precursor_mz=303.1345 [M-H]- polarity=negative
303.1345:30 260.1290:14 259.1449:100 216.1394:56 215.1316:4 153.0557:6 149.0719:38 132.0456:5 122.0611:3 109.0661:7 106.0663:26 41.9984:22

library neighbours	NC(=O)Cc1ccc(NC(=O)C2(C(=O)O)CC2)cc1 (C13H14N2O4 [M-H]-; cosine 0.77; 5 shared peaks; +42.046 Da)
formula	C16H20N2O4
fragments	259.1449 C15H19N2O2-; 216.1394 C14H18NO-; 149.0719 C8H9N2O-; 106.0663 C7H8N-; 41.9984 CNO-
smiles	NC(=O)Cc1ccc(NC(=O)C2CCCC(C(=O)O)C2)cc1
instrument	Orbitrap ID-X, MSn scans merged into one pseudo-MS2
collision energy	stepped or merged NCE 20/30/40/60
